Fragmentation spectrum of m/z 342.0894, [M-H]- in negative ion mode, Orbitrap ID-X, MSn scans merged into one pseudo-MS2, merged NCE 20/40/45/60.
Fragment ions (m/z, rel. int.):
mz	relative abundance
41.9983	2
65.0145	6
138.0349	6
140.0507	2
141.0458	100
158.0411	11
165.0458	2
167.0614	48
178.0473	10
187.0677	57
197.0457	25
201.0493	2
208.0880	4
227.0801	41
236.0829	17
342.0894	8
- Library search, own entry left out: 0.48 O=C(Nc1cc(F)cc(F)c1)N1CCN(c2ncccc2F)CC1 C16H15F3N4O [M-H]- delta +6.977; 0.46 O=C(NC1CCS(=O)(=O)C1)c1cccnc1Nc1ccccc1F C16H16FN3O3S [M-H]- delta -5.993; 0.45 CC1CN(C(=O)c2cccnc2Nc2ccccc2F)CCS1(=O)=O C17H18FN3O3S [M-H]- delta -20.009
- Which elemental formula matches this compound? C15H16F3N3OS
- Interpreted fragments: 227.0801 C11H10F3N2-, 197.0457 C10H6F3N-, 187.0677 C11H8FN2-, 178.0473 C10H6F2N-, 167.0614 C11H7N2-, 158.0411 C10H5FN-, 138.0349 C10H4N-, 65.0145 C3HN2-
- Which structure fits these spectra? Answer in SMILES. O=C(NCCc1c(C(F)(F)F)[nH]c2ccccc12)C1CSCN1
